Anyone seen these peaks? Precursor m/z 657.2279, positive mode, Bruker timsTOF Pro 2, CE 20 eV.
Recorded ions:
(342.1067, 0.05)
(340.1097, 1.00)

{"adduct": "[2M+Na]+", "formula": "C16H19N3O2S", "precursor_ion": "C32H38N6NaO4S2+"}
